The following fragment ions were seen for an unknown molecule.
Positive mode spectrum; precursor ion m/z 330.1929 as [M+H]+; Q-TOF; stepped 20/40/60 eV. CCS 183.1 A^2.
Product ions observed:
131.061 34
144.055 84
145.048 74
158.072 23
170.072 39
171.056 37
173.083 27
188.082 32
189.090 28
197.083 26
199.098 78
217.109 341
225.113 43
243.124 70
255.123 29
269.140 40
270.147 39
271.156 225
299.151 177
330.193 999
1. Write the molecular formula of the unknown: C17H23N5O2
2. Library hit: 1-{4-[(2-hydroxyethyl)amino]quinazolin-2-yl}-N-methylpiperidine-4-carboxamide
3. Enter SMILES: CNC(=O)C1CCN(c2nc(NCCO)c3ccccc3n2)CC1
